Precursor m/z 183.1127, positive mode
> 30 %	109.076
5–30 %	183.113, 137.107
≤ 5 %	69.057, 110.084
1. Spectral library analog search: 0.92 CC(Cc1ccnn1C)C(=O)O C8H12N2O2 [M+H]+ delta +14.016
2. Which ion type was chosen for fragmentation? [M+H]+
3. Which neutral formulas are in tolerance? C9H14N2O2 (-0.6 ppm), C4H15ClN6 (+4.1 ppm)
4. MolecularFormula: C9H14N2O2
5. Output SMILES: Cc1n[nH]c(C)c1CC(C)C(=O)O
6. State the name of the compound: 3-(3,5-dimethyl-1H-pyrazol-4-yl)-2-methylpropanoic acid
7. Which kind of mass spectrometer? Orbitrap ID-X
8. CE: 30% (normalized)
